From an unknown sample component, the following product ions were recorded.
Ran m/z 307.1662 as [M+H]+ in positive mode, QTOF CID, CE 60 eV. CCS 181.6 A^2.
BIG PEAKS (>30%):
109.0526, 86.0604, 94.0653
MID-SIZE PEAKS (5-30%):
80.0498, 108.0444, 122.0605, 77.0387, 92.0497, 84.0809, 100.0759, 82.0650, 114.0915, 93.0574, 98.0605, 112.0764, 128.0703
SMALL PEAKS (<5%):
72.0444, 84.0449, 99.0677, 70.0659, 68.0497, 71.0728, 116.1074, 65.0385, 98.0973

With [M+H]+ as the ion type, we get M = 307.1662 - 1.0073 = 306.1589.
My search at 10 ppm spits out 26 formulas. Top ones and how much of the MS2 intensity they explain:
C9H22N8O2S +0.9 ppm, 100%
C16H22N2O4 +3.2 ppm, 100%
C14H19FN6O -4.9 ppm, 100%
C10H23N6O3P +6.5 ppm, 100%
C9H19FN8O3 +8.2 ppm, 100%
Coverage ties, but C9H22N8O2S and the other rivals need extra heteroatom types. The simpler C16H22N2O4 is right (+3.2 ppm; RDBE 7).
Can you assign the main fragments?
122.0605 C7H8NO+, loss of C9H15NO3
109.0526 C6H7NO+, loss of C10H16NO3
108.0444 C6H6NO+, loss of C10H17NO3
94.0653 C6H8N+, loss of C10H15NO4
86.0604 C4H8NO+, loss of C12H15NO3
80.0498 C5H6N+, loss of C11H17NO4
77.0387 C6H5+, loss of C10H18N2O4; phenyl
Annotation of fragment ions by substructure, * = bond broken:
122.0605 *COc1ccc(N*)cc1
109.0526 *Nc1ccc(O*)cc1
108.0444 *Nc1ccc(O*)cc1
94.0653 *Nc1ccc(*)cc1
Conclusion: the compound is CCC1CN(C(=O)COc2ccc(NC(C)=O)cc2)CCO1, formula C16H22N2O4.
Isomers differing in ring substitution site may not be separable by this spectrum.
